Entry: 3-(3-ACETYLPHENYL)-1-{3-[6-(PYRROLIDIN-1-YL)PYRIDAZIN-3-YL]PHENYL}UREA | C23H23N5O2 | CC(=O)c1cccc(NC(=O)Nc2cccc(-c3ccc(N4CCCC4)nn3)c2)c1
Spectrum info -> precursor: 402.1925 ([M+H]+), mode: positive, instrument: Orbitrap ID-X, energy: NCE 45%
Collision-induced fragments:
198.0659 (6, C11H8N3O+), 241.1443 (11, C14H17N4+), 267.1234 (100, C15H15N4O+)
